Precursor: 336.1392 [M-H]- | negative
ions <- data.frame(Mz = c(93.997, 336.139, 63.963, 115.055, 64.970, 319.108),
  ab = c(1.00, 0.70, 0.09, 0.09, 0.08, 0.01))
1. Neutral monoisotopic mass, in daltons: 337.1460
2. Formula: C16H23N3O3S
3. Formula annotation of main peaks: 115.055 C9H7-; 93.997 CH4NO2S-; 64.970 HO2S-; 63.963 O2S-
4. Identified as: 1-(2-amino-2,3-dihydro-1H-indene-2-carbonyl)-N-methylpiperidine-3-sulfonamide
5. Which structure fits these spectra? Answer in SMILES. CNS(=O)(=O)C1CCCN(C(=O)C2(N)Cc3ccccc3C2)C1
6. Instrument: Bruker timsTOF Pro 2
7. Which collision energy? 20/40/60 eV combined
8. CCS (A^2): 179.6
